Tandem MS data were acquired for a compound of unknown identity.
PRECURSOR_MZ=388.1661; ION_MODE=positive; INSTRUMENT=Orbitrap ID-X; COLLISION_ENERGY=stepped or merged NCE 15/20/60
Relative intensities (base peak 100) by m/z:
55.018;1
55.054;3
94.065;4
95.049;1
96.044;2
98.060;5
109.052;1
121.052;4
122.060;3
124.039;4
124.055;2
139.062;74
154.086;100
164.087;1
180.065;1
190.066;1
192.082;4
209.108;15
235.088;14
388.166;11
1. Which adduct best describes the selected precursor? [M+H]+
2. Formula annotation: C20H22FN3O4
3. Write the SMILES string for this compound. COc1cccc(NC(=O)NCC2CC(=O)N(c3ccc(F)cc3)C2)c1OC
